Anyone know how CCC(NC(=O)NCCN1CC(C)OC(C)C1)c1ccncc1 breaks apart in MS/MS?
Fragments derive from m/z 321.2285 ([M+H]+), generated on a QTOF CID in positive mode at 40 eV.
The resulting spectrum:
strong (>30%): 87.0555 [C3H7N2O+] 120.0809 [C8H10N+] 142.1233 [C8H16NO+] 154.1234 [C9H16NO+] 163.0871 [C9H11N2O+] 206.1292 [C11H16N3O+]
medium (5-30%): 84.0807 [C5H10N+] 92.0494 [C6H6N+] 127.0870 [C6H11N2O+] 129.1025 [C6H13N2O+] 134.0476 [C7H6N2O+] 185.1293 [C9H17N2O2+]
CCS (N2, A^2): 178.4
